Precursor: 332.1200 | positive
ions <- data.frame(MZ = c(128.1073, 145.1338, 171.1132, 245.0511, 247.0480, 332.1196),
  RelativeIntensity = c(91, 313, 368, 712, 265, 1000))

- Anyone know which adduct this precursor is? [M+H]+
- Identify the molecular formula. C14H22ClN3O2S
- Give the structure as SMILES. CC(CNC(=O)NCCc1ccc(Cl)s1)N1CCOCC1
- Instrument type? Bruker timsTOF Pro 2
- Which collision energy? 20 eV
- Collision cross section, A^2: 168.9
